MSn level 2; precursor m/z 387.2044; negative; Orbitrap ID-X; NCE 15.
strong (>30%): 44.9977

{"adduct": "[M+HCOO]-", "candidate_formulas": "C19H26N4O2 (+1.8 ppm), C15H31FO7 (+2.4 ppm), C9H24F2N10O2 (+3.0 ppm), C9H27FN10OS (-3.5 ppm); 17 CHNOPSFCl formulas within 5 ppm", "formula": "C19H26N4O2", "smiles": "Cn1cc(CCNC(=O)NC2CCCc3c(cccc3OC)C2)cn1"}
